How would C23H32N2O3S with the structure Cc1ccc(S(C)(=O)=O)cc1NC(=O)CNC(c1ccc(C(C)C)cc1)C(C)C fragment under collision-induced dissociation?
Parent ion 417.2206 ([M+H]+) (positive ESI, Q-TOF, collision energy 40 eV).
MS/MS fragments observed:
91.054:22[C7H7+] 105.070:12[C8H9+] 133.102:100[C10H13+] 147.117:8[C11H15+] 175.149:44[C13H19+] 186.059:9[C8H12NO2S+]
CCS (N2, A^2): 202.7
